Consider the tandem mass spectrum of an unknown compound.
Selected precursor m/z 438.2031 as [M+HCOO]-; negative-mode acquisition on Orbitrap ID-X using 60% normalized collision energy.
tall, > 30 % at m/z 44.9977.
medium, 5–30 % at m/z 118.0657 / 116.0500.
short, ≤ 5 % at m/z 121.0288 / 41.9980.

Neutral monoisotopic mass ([M+HCOO]-): 438.2031 - 44.9982 = 393.2049 Da
Against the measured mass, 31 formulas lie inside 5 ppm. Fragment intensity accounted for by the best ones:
C13H25F2N9O3 +0.1 ppm, 100%
C21H29F2N3S -0.3 ppm, 100%
C23H27N3O3 -0.9 ppm, 100%
C18H28ClN7O +1.3 ppm, 100%
Tied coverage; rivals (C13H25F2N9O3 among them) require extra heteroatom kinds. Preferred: C23H27N3O3, -0.9 ppm, RDBE 12.
Here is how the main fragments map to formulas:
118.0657 C8H8N-, loss of C16H20N2O5
116.0500 C8H6N-, loss of C16H22N2O5
The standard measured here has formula C23H27N3O3 and structure CC(C(=O)NCc1ccc(C(=O)N2CCOCC2)cc1)N1CCc2ccccc21.
